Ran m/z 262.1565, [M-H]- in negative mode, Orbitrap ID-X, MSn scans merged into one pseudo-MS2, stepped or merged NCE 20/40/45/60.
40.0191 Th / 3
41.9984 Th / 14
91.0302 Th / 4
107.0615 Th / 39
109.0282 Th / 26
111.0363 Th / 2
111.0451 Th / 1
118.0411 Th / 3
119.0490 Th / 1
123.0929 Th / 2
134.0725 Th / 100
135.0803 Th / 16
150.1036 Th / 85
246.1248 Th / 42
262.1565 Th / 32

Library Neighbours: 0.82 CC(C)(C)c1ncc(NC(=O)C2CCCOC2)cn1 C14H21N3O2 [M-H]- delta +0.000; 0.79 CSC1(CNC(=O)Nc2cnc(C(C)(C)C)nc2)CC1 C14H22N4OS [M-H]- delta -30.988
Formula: C14H21N3O2
Precursor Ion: C14H20N3O2-
Fragments: 246.1248 C13H16N3O2-; 150.1036 C8H12N3-; 135.0803 C7H9N3-; 134.0725 C7H8N3-; 41.9984 CNO-
Diagnostic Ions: 41.9984 = cyanate
Smiles: C1(C(=O)Nc2cnc(C(C)(C)C)nc2)CCOCC1
